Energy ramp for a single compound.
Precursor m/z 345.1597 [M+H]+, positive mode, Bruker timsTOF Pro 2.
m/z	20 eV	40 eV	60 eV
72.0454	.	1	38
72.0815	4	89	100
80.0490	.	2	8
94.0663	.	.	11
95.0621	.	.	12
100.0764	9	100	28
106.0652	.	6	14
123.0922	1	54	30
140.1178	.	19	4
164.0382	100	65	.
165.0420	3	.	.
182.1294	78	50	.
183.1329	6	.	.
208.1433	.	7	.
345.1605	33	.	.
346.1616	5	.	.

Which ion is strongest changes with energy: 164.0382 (C5H10NO3S+) at the low end, 72.0815 (C4H10N+) at the high end.
{"formula": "C14H24N4O4S", "smiles": "Cc1nc(CC2CCCN(S(=O)(=O)C(C)C(=O)N(C)C)C2)no1"}
